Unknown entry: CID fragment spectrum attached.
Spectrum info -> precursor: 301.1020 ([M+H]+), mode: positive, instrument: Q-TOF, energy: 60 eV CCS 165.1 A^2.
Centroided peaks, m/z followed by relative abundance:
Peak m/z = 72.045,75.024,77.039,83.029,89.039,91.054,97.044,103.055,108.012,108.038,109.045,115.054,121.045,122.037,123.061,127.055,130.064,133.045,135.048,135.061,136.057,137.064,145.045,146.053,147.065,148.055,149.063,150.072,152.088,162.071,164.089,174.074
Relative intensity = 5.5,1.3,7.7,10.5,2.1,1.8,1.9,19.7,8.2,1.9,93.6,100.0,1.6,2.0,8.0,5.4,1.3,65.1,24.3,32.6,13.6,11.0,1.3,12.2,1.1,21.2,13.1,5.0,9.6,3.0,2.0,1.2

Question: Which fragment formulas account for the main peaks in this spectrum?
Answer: 152.088 C9H11FN+, 148.055 C9H7FN+, 136.057 C8H7FN+, 135.061 C9H8F+, 133.045 C9H6F+, 115.054 C9H7+, 109.045 C7H6F+, 103.055 C8H7+
Question: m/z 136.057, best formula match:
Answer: C8H7FN+
Question: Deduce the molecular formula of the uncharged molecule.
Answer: C13H17FN2O3S
Question: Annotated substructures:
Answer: amide; sulfonamide; benzene ring; aryl fluoride
Question: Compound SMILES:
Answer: CN(C)S(=O)(=O)CC(=O)NC1CC1c1cccc(F)c1
